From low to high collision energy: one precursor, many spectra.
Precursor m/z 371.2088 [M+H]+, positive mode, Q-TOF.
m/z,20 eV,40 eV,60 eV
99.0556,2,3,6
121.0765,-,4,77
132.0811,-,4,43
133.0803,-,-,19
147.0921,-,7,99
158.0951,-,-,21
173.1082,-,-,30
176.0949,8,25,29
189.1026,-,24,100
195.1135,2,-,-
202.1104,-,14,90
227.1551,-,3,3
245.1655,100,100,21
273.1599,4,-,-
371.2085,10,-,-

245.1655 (C15H21N2O+) dominates at low energy and 189.1026 (C11H13N2O+) at high energy.
1. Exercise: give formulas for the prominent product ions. 245.1655 C15H21N2O+; 202.1104 C12H14N2O+; 189.1026 C11H13N2O+; 176.0949 C10H12N2O+; 173.1082 C11H13N2+; 158.0951 C11H12N+; 147.0921 C9H11N2+; 132.0811 C9H10N+
2. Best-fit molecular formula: C20H26N4O3
3. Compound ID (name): N-(5-methyl-1,2-oxazol-3-yl)-2-[(2-oxo-2,3,4,5-tetrahydro-1H-1-benzazepin-7-yl)amino]hexanamide
4. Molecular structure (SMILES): CCCCC(Nc1ccc2c(c1)CCCC(=O)N2)C(=O)Nc1cc(C)on1
